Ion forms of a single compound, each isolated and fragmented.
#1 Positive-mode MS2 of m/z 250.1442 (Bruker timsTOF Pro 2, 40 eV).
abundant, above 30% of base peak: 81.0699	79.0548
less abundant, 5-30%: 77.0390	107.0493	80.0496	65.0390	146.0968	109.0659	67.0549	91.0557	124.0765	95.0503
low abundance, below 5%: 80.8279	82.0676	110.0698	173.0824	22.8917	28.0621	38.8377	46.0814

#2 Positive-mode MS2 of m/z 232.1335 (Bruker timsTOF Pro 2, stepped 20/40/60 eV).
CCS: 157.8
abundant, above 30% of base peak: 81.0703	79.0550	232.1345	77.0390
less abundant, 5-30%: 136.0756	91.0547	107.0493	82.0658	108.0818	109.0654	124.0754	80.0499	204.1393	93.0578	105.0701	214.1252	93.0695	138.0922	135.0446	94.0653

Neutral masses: 249.1369 from 250.1442 as [M+H]+; 249.1368 from 232.1335 as [M+H-H2O]+.
Formula	C14H19NO3
Fragments	from the [M+H-H2O]+ precursor, 136.0756 C8H10NO+, 91.0547 C7H7+, 81.0703 C6H9+, 79.0550 C6H7+, 77.0390 C6H5+
Smiles	C=C1CC(C)(C(=O)NC2CC2C2CC2C(=O)O)C1
